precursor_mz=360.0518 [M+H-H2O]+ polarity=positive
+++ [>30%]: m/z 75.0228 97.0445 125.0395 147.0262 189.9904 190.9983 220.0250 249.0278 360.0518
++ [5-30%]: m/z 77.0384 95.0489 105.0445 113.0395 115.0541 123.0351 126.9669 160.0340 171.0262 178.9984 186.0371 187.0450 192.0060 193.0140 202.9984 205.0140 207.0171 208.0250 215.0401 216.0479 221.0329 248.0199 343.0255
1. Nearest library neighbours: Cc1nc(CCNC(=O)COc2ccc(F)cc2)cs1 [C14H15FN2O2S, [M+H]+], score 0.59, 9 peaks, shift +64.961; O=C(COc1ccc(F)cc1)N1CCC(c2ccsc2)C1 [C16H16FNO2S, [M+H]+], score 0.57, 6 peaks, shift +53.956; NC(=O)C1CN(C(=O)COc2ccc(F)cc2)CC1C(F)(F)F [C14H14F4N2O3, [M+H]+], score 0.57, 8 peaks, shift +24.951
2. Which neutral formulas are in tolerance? C18H16FNO3S2 (-1.3 ppm), C12H13ClFN5O6 (+3.3 ppm), C11H22ClFN3O2PS2 (-3.4 ppm); 76 CHNOPSFCl formulas within 5 ppm
3. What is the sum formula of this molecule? C18H16FNO3S2
4. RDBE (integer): 11
5. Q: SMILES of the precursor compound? O=C(COc1ccccc1F)NCC(O)c1ccc(-c2cccs2)s1
6. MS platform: Orbitrap ID-X, MSn scans merged into one pseudo-MS2
7. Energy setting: NCE 20/30/40/60 merged
